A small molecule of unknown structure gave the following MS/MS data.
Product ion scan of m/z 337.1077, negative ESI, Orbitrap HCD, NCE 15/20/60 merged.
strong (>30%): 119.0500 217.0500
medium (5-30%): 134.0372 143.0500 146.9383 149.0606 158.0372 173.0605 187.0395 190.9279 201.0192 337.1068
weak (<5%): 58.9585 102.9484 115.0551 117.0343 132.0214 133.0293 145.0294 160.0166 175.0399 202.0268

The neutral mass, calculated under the [M-H]- assumption, is 337.1077 + 1.0073 = 338.1150 Da.
Exam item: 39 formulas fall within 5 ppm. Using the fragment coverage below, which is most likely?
C18H20F2O2S -0.7 ppm, 93%
C15H19ClN4O3 +1.2 ppm, 93%
C20H18O5 -1.3 ppm, 93%
C14H19N4O4P +1.7 ppm, 93%
C17H19FO6 -4.7 ppm, 93%
Result: C20H18O5 (-1.3 ppm, RDBE 12). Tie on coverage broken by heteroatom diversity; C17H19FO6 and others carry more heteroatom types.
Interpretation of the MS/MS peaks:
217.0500 C12H9O4-, loss of C8H8O
187.0395 C11H7O3-, loss of C9H10O2
173.0605 C11H9O2-, loss of C9H8O3
158.0372 C10H6O2-, loss of C10H11O3
149.0606 C9H9O2-, loss of C11H8O3
134.0372 C8H6O2-, loss of C12H11O3
119.0500 C8H7O-, loss of C12H10O4
Which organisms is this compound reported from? Curcuma longa, Etlingera elatior, among others
These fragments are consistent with Demethoxycurcumin, C20H18O5 (COc1cc(C=CC(=O)CC(=O)C=Cc2ccc(O)cc2)ccc1O).
Isomers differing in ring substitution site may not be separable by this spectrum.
